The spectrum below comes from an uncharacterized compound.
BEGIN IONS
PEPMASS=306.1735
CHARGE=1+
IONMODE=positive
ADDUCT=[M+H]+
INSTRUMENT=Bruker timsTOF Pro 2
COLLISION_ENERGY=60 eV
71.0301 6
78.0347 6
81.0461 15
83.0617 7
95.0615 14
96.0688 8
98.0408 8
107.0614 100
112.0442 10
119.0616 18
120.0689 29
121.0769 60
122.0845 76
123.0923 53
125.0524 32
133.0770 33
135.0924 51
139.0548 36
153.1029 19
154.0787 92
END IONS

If [M+H]+ is correct, the neutral compound is 306.1735 - 1.0073 = 305.1662 Da.
Within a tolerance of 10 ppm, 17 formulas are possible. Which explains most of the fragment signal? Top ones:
C15H20FN5O +3.4 ppm, 100%
C15H23N5S -3.9 ppm, 92%
C18H19N5 +7.1 ppm, 92%
C10H23N7O2S +9.3 ppm, 91%
The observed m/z 125.0524 matches C6H6FN2+, which is contained in C15H20FN5O and absent from C18H19N5.
Taking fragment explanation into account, C15H20FN5O ranks highest (+3.4 ppm; RDBE 8).
Explained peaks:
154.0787 C7H9FN3+, loss of C8H12N2O
153.1029 C8H13N2O+, loss of C7H8FN3
125.0524 C6H6FN2+, loss of C9H15N3O
112.0442 C5H5FN2+, loss of C10H16N3O
83.0617 C4H7N2+, loss of C11H14FN3O
So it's CCc1ncnc(NCC2CCOC2c2nccn2C)c1F, which fits C15H20FN5O.
